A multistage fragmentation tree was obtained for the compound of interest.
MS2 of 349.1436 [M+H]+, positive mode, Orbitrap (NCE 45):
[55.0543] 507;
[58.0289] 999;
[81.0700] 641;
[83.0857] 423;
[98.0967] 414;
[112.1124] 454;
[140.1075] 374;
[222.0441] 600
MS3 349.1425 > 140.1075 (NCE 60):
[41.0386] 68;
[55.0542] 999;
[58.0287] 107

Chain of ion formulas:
C17H22ClN4O2+ -(C9H8ClN3O)-> C8H14NO+
FORMULA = C17H21ClN4O2
SMILES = COc1cc(-c2cn(CC(=O)NC3CCCCC3)nn2)ccc1Cl
